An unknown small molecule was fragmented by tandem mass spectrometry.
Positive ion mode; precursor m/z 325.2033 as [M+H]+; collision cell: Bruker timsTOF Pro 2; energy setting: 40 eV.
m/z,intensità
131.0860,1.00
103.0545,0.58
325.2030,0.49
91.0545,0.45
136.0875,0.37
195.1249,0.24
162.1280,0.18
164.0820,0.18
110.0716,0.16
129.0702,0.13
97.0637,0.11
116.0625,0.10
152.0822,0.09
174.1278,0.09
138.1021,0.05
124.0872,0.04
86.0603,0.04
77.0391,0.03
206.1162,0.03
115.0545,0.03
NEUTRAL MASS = 324.1950
PRECURSOR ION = C19H25N4O+
FRAGMENTS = 131.0860 C10H11+; 103.0545 C8H7+; 91.0545 C7H7+
FORMULA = C19H24N4O
RDBE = 10
GROUPS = amide; benzene ring
SMILES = c1ccc(C2(CN(C)C(=O)C3CCc4nnc(C)n4C3)CC2)cc1
